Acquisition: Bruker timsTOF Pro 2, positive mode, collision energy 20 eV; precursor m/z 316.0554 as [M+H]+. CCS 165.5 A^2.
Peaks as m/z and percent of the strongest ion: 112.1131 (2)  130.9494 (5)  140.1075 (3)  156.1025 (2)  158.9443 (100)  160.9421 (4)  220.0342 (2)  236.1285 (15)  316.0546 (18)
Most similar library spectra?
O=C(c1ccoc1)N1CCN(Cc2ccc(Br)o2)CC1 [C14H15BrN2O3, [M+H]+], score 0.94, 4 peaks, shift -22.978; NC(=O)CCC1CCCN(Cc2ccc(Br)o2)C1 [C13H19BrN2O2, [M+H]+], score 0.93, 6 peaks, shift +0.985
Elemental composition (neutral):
C13H18BrNO3
Give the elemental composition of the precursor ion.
C13H19BrNO3+
Annotated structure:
CCC1(C(=O)O)CCN(Cc2ccc(Br)o2)CC1
